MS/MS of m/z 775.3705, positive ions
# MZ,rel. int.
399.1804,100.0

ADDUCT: [2M+Na]+
NEUTRAL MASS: 376.1899
FORMULA: C22H24N4O2
PRECURSOR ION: C44H48N8NaO4+
INSTRUMENT: Bruker timsTOF Pro 2
COLLISION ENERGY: 20/40/60 eV combined
CCS: 268.3
